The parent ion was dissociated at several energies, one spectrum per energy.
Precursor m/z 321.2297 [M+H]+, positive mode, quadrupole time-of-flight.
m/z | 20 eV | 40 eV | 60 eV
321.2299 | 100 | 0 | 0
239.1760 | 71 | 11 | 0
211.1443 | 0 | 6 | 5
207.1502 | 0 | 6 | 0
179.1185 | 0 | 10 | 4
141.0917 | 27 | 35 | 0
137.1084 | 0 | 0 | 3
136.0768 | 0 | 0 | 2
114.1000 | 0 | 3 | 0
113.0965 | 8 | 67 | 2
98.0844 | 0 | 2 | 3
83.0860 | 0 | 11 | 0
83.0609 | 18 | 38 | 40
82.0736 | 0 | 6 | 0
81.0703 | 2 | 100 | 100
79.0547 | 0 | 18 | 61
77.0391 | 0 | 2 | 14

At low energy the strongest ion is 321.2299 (C17H29N4O2+), but at high energy 81.0703 (C6H9+) outgrows it.
State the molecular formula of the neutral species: C17H28N4O2. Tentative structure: COCCC1(C(=O)N2CCN(C)C(c3nccn3C)C2)CCC1.
